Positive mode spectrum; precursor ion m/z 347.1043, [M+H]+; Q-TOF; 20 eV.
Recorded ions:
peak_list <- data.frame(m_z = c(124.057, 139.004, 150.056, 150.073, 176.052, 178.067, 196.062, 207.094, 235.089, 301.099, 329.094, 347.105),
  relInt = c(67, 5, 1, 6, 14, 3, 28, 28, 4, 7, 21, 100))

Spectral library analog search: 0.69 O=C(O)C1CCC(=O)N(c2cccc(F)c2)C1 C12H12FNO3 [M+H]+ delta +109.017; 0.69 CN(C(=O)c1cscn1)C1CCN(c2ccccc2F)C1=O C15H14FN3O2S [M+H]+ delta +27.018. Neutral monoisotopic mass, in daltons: 346.0965. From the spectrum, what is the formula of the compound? C17H15FN2O5. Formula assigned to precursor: C17H16FN2O5+. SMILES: CN(C(=O)c1ccc(C(=O)O)o1)C1CCN(c2ccccc2F)C1=O.
